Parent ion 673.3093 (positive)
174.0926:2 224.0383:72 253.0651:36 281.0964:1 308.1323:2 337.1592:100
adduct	[2M+H]+
formula	C17H24N2O3S
smiles	C1(C)(C)N(C(=O)c2cc3c(c(S(N)(=O)=O)c2)CCC3)CC1(C)C
instrument	Bruker timsTOF Pro 2
collision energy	40 eV
ccs	251.0
